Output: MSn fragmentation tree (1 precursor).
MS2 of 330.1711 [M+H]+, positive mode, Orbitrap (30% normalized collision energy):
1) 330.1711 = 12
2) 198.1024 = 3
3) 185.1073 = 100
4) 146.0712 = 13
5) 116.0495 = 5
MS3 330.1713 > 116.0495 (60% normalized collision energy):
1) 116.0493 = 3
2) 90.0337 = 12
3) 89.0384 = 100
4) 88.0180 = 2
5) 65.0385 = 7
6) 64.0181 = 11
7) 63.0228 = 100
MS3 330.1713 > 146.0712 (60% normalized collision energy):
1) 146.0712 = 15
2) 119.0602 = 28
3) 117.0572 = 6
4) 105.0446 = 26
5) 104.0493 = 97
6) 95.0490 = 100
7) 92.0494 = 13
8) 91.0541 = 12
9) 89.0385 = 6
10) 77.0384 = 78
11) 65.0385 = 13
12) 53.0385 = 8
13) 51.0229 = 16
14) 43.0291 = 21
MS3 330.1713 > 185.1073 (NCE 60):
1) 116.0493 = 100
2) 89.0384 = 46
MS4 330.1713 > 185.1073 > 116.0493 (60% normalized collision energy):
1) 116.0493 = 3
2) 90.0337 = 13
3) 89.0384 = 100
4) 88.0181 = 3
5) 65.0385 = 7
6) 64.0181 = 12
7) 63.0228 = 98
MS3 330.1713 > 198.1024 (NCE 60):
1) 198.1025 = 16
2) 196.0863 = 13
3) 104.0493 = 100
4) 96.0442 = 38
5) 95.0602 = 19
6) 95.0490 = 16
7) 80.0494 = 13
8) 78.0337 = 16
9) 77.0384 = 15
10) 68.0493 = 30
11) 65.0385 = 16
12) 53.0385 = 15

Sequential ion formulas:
C20H20N5+ -(C12H14N4)-> C8H6N+
C20H20N5+ -(C12H12N2)-> C8H8N3+
C20H20N5+ -(C8H7N3)-> C12H13N2+ -(C4H7N)-> C8H6N+
C20H20N5+ -(C8H8N2)-> C12H12N3+
FORMULA: C20H19N5
SMILES: N#Cc1ccc(CN2CCCC2c2nc(-c3ccccc3)n[nH]2)cc1
